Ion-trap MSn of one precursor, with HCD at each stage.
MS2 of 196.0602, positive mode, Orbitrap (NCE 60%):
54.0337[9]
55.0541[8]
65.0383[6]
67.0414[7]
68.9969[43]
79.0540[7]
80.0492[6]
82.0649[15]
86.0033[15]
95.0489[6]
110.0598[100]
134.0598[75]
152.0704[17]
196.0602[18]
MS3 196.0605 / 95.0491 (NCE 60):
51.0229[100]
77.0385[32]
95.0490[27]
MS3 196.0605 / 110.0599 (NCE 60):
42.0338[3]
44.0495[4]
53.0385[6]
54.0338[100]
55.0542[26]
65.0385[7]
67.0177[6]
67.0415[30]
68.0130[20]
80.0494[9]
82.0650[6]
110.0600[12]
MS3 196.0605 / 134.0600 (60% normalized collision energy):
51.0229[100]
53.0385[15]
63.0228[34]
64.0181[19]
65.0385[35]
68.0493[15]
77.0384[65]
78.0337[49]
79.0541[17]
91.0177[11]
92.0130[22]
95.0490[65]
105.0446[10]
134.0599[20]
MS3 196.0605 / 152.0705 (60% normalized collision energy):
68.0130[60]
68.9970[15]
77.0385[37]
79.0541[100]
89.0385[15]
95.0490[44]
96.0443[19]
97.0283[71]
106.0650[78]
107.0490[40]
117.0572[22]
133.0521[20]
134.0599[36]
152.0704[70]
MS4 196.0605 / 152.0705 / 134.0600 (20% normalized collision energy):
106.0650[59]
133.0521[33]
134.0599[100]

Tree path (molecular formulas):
C9H10NO4+, minus C3H2O3 gives C6H8NO+
C9H10NO4+, minus CH2O3 gives C8H8NO+
C9H10NO4+, minus CO2 gives C8H10NO2+, minus H2O gives C8H8NO+
Adduct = [M+H]+
Formula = C9H9NO4
Smiles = O=C(O)c1c(O)cc(=O)n2c1CCC2
